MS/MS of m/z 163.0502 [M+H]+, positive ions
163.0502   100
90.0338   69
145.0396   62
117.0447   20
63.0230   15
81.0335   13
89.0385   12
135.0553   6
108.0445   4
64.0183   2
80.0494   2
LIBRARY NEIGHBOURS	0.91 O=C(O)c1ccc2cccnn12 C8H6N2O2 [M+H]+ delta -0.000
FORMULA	C8H6N2O2
NEUTRAL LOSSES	H2O (water) to 145.0396, CO (carbon monoxide) to 135.0553, CH2O2 (formic acid (or H2O + CO)) to 117.0447
NAME	Indazole-3-carboxylic acid
SMILES	O=C(O)c1n[nH]c2ccccc12
INSTRUMENT	Orbitrap ID-X
COLLISION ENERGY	NCE 20/45/60 merged
